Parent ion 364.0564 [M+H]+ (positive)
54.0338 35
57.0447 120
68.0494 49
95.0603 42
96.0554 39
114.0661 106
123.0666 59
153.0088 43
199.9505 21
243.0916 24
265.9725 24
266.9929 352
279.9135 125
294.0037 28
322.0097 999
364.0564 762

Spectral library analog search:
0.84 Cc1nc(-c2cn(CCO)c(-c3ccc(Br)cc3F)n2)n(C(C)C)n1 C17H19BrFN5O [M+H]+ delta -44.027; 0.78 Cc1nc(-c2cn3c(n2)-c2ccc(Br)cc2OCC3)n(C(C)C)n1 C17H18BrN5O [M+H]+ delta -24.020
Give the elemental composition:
C15H15BrFN5
Top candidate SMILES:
Cc1nc(-c2cnc(-c3ccc(Br)cc3F)[nH]2)n(C(C)C)n1
MS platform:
Orbitrap ID-X
Which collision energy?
merged NCE 20/30/45/60
